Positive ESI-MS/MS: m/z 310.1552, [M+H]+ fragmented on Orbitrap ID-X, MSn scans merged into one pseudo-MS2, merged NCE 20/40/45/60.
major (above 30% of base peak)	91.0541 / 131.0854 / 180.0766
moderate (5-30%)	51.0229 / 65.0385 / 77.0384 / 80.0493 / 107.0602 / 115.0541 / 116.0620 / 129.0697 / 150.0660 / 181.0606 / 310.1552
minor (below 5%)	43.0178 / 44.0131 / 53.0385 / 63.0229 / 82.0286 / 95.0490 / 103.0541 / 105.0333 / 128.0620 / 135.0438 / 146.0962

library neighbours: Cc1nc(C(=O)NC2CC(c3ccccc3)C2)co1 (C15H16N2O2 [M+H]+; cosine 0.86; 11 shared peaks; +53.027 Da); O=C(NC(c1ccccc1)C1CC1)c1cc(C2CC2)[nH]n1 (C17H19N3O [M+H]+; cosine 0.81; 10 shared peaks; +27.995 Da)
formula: C18H19N3O2
fragments: 180.0766 C8H10N3O2+; 150.0660 C7H8N3O+; 131.0854 C10H11+; 116.0620 C9H8+; 115.0541 C9H7+; 107.0602 C6H7N2+; 91.0541 C7H7+; 77.0384 C6H5+
diagnostic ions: 91.0541 = benzyl/tropylium, 77.0384 = phenyl
smiles: O=C(NC1CCCc2ccccc21)c1cc2c(nn1)CCOC2
name: N-(1,2,3,4-tetrahydronaphthalen-1-yl)-5H,7H,8H-pyrano[4,3-c]pyridazine-3-carboxamide
